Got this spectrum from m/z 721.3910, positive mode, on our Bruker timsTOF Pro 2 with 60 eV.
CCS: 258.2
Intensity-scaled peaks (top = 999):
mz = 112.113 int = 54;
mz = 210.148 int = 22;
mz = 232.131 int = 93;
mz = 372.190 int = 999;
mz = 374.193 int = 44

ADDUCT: [2M+Na]+
NEUTRAL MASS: 349.2002
FORMULA: C18H27N3O4
SMILES: O=C(NC1(c2noc(C3CCOC3)n2)CCCCCC1)C1CCCO1
